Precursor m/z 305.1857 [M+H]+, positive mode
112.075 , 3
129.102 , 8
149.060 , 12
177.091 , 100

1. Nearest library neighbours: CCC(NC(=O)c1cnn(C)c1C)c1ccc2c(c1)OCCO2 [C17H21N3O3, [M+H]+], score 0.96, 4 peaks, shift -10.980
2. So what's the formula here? C17H24N2O3
3. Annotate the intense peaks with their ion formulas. 177.091 C11H13O2+; 149.060 C9H9O2+; 129.102 C6H13N2O+
4. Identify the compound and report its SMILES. N(C(=O)C1CCCNC1)C(CC)c1ccc2c(c1)OCCO2
5. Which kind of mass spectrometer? Orbitrap ID-X
6. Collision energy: NCE 30
